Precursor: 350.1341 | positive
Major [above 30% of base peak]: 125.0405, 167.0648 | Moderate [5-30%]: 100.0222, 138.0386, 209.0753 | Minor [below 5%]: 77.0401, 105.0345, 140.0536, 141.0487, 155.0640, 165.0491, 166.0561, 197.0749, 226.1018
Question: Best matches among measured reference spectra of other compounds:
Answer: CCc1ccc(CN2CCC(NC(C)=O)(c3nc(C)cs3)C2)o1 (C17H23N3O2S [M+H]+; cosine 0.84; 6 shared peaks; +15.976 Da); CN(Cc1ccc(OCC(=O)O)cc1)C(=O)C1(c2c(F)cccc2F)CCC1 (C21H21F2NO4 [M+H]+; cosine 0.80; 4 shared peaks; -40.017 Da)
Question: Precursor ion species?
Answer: [M+H]+
Question: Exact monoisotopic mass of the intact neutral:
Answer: 349.1260
Question: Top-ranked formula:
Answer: C17H20FN3O2S
Question: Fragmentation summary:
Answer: 125.0405 C7H6FO+
Question: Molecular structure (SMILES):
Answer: CC(=O)NC1(c2nc(C)cs2)CCN(Cc2ccc(O)c(F)c2)C1
Question: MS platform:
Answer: Bruker timsTOF Pro 2
Question: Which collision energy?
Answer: 40 eV
Question: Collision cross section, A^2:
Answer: 182.0
